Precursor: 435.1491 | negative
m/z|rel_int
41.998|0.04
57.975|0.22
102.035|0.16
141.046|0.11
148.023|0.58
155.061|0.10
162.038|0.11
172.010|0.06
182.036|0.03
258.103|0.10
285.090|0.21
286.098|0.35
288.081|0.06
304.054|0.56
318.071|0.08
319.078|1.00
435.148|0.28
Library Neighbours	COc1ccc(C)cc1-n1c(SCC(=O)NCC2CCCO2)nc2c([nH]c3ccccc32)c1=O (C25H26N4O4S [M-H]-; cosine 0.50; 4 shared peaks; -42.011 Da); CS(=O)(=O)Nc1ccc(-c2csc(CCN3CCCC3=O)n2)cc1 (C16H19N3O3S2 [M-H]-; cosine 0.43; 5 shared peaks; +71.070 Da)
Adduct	[M-H]-
Candidate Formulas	C11H24F4N10S2 (+0.2 ppm), C13H28ClF2N6O4P (-0.6 ppm), C23H24N4O3S (-1.2 ppm), C16H31Cl2FN2O6 (+4.7 ppm); 108 CHNOPSFCl formulas within 5 ppm
Formula	C23H24N4O3S
Fragments	304.054 C17H10N3OS-, 286.098 C18H12N3O-, 57.975 CNS-
Smiles	COCCNC(=O)CSc1nc2c([nH]c3ccccc32)c(=O)n1-c1cccc(C)c1C
Instrument	Orbitrap ID-X, MSn scans merged into one pseudo-MS2
Collision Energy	merged NCE 20/30/40/45/60
